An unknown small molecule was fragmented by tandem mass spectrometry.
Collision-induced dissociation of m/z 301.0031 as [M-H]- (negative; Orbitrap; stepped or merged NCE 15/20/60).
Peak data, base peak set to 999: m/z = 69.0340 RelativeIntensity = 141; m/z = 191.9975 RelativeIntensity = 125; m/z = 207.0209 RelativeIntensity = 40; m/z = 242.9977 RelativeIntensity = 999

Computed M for [M-H]-: 301.0031 + 1.0073 = 302.0104
Entry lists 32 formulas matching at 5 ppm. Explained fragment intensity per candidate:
C10H8FN2O6P -0.1 ppm, 100%
C7H13Cl2N4O3P +0.5 ppm, 100%
C12H12ClO5P -2.4 ppm, 100%
C13H12Cl2O4 -2.9 ppm, 100%
Tied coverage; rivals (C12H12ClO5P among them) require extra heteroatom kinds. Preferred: C13H12Cl2O4, -2.9 ppm, RDBE 7.
The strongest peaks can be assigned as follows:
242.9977 C11H9Cl2O2-, loss of C2H2O2
207.0209 C11H8ClO2-, loss of C2H3ClO2
191.9975 C10H5ClO2-, loss of C3H6ClO2
69.0340 C4H5O-, loss of C9H6Cl2O3
Proposed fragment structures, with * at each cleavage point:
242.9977 *Oc1ccc(C(=O)C(=C)CC)c(Cl)c1Cl
69.0340 *CC(=C)C(*)=O
It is Ethacrynic acid, C13H12Cl2O4; SMILES string C=C(CC)C(=O)c1ccc(OCC(=O)O)c(Cl)c1Cl.
Predicted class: Benzene and substituted derivatives / Phenoxyacetic acid derivatives
